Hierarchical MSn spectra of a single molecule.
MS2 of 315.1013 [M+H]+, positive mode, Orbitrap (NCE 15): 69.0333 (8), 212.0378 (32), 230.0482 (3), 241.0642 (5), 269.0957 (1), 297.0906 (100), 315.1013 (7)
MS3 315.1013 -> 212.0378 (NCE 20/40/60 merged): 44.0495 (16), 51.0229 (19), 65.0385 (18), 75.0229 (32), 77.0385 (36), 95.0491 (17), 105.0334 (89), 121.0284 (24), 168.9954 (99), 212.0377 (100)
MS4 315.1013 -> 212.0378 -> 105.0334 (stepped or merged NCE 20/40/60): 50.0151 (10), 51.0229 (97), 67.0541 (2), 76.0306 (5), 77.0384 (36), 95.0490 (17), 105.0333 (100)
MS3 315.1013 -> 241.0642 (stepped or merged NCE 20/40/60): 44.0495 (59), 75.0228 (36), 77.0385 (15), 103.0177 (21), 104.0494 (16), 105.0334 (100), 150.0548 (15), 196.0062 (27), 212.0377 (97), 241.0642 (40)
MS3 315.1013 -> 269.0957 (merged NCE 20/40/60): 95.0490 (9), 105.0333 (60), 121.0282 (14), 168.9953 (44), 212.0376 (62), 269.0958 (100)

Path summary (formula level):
C13H19N2O5S+ -(C4H9NO2)-> C9H10NO3S+ -(C2H5NO2S)-> C7H5O+
C13H19N2O5S+ -(C3H6O2)-> C10H13N2O3S+
C13H19N2O5S+ -(CH2O2)-> C12H17N2O3S+
{"formula": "C13H18N2O5S", "smiles": "C(=O)(NCC(C)C(=O)O)c1cccc(S(=O)(=O)N(C)C)c1"}
